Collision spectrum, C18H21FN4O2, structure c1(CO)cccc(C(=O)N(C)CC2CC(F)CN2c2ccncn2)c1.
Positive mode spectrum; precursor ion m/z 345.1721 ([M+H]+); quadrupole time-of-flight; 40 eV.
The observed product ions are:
strong (>30%): 135.0448 [C8H7O2+]
medium (5-30%): 160.0876 89.0395 166.0787 [C8H9FN3+] 180.0936 [C9H11FN3+] 107.0502
weak (<5%): 119.0494 [C8H7O+] 345.1733 [C18H22FN4O2+] 158.0717 [C9H8N3+]
